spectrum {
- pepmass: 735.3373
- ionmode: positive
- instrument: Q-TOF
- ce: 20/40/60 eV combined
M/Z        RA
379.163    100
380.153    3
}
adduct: [2M+Na]+
formula: C20H24N2O4
precursor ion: C40H48N4NaO8+
fragments: 379.163 C20H24N2NaO4+
